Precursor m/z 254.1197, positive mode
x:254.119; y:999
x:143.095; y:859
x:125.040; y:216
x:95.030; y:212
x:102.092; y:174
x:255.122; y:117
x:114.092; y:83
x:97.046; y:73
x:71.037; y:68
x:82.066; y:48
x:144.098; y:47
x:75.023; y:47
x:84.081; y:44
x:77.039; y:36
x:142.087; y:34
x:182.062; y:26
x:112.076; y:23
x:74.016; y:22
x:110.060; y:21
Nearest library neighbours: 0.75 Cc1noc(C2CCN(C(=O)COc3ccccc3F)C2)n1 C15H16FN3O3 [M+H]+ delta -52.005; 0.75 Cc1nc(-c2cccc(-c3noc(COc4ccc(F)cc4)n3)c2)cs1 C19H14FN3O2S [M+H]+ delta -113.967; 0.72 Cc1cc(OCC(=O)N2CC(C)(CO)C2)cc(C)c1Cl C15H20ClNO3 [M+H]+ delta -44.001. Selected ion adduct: [M+H]+. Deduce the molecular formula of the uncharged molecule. C13H16FNO3. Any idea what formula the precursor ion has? C13H17FNO3+. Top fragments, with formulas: 143.095 C7H13NO2+, 125.040 C7H6FO+, 114.092 C6H12NO+, 102.092 C5H12NO+, 95.030 C6H4F+. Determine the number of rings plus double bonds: 6. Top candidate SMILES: CC1(CO)CN(C(=O)COc2ccc(F)cc2)C1. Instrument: Bruker timsTOF Pro 2. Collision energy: 20/40/60 eV combined. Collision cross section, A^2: 160.3.
